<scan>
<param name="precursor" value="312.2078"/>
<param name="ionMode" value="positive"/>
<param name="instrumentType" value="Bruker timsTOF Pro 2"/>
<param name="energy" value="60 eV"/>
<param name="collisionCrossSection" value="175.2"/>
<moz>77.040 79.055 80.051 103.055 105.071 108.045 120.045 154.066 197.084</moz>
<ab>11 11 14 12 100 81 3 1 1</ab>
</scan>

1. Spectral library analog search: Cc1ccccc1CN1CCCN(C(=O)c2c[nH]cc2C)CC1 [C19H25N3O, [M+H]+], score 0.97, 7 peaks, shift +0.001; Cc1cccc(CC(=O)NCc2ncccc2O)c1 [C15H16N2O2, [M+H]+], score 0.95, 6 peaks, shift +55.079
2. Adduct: [M+H]+
3. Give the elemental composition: C19H25N3O
4. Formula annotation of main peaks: 108.045 C6H6NO+, 105.071 C8H9+, 80.051 C5H6N+
5. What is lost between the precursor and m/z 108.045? C13H20N2
6. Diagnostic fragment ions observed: 77.040 = phenyl
7. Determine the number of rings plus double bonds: 9
8. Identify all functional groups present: amide; tertiary amine; benzene ring
9. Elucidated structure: Cc1ccc(CN2CCCN(C(=O)c3c[nH]cc3C)CC2)cc1
10. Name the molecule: 1-(4-methyl-1H-pyrrole-3-carbonyl)-4-[(4-methylphenyl)methyl]-1,4-diazepane
